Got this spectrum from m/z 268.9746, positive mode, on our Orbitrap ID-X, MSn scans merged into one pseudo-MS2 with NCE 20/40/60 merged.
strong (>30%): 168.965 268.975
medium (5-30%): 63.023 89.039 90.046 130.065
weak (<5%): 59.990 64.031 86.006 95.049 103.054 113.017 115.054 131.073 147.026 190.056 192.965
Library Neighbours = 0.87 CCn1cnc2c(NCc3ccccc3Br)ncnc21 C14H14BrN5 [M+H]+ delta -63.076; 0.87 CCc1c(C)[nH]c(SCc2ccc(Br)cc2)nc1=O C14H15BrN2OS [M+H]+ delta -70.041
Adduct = [M+H]+
Formula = C10H9BrN2S
Fragments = 168.965 C7H6Br+, 90.046 C7H6+, 89.039 C7H5+
Class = Organoheterocyclic compounds > Azoles > Thiazoles
Smiles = Nc1ncc(Cc2ccc(Br)cc2)s1
